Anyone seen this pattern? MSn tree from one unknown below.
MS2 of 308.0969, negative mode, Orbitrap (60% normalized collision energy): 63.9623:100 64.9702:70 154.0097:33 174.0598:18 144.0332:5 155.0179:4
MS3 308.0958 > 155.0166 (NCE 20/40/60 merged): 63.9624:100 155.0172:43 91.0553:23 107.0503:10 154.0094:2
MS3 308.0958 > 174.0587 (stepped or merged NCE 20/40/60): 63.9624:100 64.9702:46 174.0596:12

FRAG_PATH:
C15H18NO4S- -(C8H11NO2)-> C7H7O2S-
C15H18NO4S- -(C8H6O2)-> C7H12NO2S-
1. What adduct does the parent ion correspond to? [M-H]-
2. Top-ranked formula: C15H19NO4S
3. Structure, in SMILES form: CC1=CC(C)CN(S(=O)(=O)c2ccc(C(=O)O)c(C)c2)C1
